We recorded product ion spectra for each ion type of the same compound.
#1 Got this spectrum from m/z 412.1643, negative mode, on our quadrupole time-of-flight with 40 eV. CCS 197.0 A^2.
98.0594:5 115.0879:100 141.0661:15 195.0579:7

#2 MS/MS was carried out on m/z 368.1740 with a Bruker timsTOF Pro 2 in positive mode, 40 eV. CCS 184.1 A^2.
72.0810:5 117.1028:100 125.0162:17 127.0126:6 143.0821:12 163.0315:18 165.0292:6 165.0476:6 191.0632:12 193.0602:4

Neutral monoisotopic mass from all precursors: 367.1661 from 412.1643 as [M+HCOO]-; 367.1667 from 368.1740 as [M+H]+.
Formula: C18H26ClN3O3
Fragments: from the [M+H]+ precursor, 191.0632 C12H12Cl+, 163.0315 C10H8Cl+, 143.0821 C6H11N2O2+, 125.0162 C7H6Cl+, 117.1028 C5H13N2O+
Smiles: CCNC(=O)C(C)NC(=O)NCC1(c2cccc(Cl)c2)CCOCC1
